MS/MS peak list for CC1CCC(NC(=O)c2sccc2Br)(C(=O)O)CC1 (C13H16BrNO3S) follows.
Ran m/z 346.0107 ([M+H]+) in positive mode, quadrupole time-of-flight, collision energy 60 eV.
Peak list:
81.987 (14), 109.982 (6), 112.113 (3), 116.933 (4), 160.906 (11), 188.901 (100)
